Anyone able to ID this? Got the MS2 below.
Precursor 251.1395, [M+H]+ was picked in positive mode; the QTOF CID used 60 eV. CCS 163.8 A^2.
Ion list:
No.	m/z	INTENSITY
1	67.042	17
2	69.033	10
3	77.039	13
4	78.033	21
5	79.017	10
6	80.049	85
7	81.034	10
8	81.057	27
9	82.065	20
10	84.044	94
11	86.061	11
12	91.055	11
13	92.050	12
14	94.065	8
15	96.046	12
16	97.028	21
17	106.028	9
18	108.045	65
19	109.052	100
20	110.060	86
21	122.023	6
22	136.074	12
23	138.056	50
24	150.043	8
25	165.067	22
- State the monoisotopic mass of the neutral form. 250.1317
- Parent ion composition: C13H19N2O3+
- Write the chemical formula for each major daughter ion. 110.060 C6H8NO+, 109.052 C6H7NO+, 108.045 C6H6NO+, 84.044 C4H6NO+, 80.049 C5H6N+
- Formula: C13H18N2O3
- how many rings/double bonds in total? 6
- What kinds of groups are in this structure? amide; pyridine; morpholine
- Proper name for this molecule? 5-(2,6-dimethylmorpholine-4-carbonyl)-1-methyl-1,2-dihydropyridin-2-one
- Compound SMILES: CC1CN(C(=O)c2ccc(=O)n(C)c2)CC(C)O1
